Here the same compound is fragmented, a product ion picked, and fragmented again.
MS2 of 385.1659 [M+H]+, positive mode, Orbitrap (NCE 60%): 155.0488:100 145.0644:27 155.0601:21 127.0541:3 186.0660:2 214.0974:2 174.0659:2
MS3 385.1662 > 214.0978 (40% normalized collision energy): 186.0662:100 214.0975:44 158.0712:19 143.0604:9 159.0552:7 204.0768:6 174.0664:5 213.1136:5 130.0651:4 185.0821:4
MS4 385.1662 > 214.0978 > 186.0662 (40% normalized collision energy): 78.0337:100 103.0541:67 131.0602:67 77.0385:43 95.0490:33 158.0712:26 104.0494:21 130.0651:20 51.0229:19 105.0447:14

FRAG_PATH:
C23H21N4O2+ -(C11H9NO)-> C12H12N3O+ -(C2H4)-> C10H8N3O+
{"formula": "C23H20N4O2", "smiles": "O=C(NCCCn1nc(-c2ccncc2)ccc1=O)c1ccc2ccccc2c1"}
